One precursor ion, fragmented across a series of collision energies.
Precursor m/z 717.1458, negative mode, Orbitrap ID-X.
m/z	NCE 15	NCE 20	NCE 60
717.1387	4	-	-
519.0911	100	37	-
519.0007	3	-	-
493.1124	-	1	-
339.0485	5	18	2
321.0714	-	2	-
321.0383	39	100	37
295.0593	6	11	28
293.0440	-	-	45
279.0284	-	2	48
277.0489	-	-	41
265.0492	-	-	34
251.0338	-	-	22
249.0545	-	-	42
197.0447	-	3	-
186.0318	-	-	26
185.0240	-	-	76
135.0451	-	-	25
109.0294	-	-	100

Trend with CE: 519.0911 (C27H19O11-) dominant early, 109.0294 (C6H5O2-) dominant late.
Question: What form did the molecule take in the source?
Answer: [M-H]-
Question: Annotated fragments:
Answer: 519.0911 C27H19O11-; 339.0485 C18H11O7-; 321.0383 C18H9O6-; 295.0593 C17H11O5-; 293.0440 C17H9O5-; 279.0284 C16H7O5-; 277.0489 C17H9O4-; 265.0492 C16H9O4-
Question: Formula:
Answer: C36H30O16
Question: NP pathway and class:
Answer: Shikimates and Phenylpropanoids > Lignans > Neolignans
Question: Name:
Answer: Salvianolic acid B
Question: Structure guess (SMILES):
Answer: O=C(C=Cc1ccc(O)c2c1C(C(=O)OC(Cc1ccc(O)c(O)c1)C(=O)O)C(c1ccc(O)c(O)c1)O2)OC(Cc1ccc(O)c(O)c1)C(=O)O
Question: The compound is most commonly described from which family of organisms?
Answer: Lamiaceae
